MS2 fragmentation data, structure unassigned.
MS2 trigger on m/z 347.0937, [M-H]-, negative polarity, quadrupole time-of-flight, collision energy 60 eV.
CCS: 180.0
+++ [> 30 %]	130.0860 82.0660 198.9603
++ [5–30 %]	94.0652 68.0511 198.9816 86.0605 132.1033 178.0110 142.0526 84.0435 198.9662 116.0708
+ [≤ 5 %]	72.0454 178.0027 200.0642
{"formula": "C15H22Cl2N2O3", "smiles": "OCC(C)N(CC(C)O)C(=O)NC(C)c1cc(Cl)ccc1Cl"}
